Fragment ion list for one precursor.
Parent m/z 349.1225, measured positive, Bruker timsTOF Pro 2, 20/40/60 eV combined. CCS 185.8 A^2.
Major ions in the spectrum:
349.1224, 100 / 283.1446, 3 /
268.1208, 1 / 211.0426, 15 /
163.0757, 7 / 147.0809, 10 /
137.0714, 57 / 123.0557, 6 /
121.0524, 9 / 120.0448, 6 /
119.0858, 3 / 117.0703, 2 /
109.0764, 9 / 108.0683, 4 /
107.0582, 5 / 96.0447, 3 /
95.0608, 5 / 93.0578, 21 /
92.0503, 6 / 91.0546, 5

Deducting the [M+H]+ adduct from the precursor gives 349.1225 - 1.0073 = 348.1152 Da.
Formula: C17H20N2O4S, +2.4 ppm, RDBE 9 (one of 94 candidates at 10 ppm).
Working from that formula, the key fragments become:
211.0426 C10H11O3S+, loss of C7H10N2O
147.0809 C10H11O+, loss of C7H10N2O3S
137.0714 C7H9N2O+, loss of C10H12O3S
123.0557 C6H7N2O+, loss of C11H14O3S
121.0524 C7H7NO+, loss of C10H14NO3S
120.0448 C7H6NO+, loss of C10H15NO3S
109.0764 C6H9N2+, loss of C11H12O4S
93.0578 C6H7N+, loss of C11H14NO4S
92.0503 C6H6N+, loss of C11H15NO4S
Spectrum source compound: c12ccc(S(=O)(=O)Nc3nc(C)ccc3OC)cc1CC(C)(C)O2, C17H20N2O4S.
